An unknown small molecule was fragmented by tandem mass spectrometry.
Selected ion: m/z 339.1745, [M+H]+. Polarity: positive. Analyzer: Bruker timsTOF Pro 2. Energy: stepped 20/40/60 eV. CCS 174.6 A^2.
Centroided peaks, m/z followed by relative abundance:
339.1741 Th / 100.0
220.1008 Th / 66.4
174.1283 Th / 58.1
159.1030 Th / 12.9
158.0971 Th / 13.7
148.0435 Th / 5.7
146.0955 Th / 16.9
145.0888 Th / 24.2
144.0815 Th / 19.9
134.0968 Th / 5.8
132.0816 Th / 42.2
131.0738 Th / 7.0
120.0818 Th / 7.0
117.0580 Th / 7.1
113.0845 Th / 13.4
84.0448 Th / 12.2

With [M+H]+ as the ion type, we get M = 339.1745 - 1.0073 = 338.1672.
Of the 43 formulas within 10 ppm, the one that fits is C17H26N2O3S (+2.4 ppm, RDBE 6).
Subformula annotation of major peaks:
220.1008 C9H18NO3S+, loss of C8H9N
174.1283 C12H16N+, loss of C5H11NO3S
158.0971 C11H12N+, loss of C6H15NO3S
146.0955 C10H12N+, loss of C7H15NO3S
145.0888 C10H11N+, loss of C7H16NO3S
144.0815 C10H10N+, loss of C7H17NO3S
132.0816 C9H10N+, loss of C8H17NO3S
113.0845 C6H11NO+, loss of C11H16NO2S
84.0448 C4H6NO+, loss of C13H21NO2S
Portions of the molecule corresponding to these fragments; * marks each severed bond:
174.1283 *Cc1ccccc1N(C)CC(*)CC
158.0971 *c1ccccc1N(C)CC(*)CC
132.0816 *Cc1ccccc1N(C)C*
The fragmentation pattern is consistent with CCCS(=O)(=O)CC(=O)N1Cc2ccccc2N(C)CC1CC, formula C17H26N2O3S.
